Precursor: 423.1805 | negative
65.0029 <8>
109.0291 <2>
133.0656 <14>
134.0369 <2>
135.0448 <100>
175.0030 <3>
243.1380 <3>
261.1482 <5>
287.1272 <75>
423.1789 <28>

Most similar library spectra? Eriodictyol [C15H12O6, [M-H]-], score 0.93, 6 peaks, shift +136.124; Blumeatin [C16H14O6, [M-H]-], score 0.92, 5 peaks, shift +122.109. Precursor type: [M-H]-. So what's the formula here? C25H28O6. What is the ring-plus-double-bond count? 12. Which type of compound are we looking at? Flavonoids / Flavans. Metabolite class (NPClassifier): Shikimates and Phenylpropanoids; Flavonoids. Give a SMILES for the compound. CC(C)=CCc1c(O)c(CC=C(C)C)c2c(c1O)C(=O)CC(c1cc(O)cc(O)c1)O2. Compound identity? Monotesone B. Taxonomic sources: Monotes engleri. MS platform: Orbitrap ID-X. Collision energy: NCE 20/30/60 merged.
